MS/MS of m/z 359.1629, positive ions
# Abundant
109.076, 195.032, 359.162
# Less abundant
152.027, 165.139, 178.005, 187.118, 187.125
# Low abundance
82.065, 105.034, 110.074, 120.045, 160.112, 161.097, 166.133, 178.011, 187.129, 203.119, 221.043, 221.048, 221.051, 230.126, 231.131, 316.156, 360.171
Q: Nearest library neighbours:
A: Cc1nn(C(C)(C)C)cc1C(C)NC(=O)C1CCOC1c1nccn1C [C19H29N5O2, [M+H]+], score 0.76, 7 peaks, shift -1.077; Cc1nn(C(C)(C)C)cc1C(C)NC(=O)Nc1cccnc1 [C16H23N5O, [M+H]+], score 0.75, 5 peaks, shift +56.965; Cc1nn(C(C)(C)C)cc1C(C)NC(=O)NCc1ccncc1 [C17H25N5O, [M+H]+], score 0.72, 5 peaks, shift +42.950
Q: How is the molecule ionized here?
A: [M+Na]+
Q: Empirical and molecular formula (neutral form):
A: C15H24N6OS
Q: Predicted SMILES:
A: CCc1nnc(NC(=O)NC(C)c2cn(C(C)(C)C)nc2C)s1
Q: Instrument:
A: Bruker timsTOF Pro 2
Q: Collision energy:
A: stepped 20/40/60 eV
Q: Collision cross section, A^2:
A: 192.3
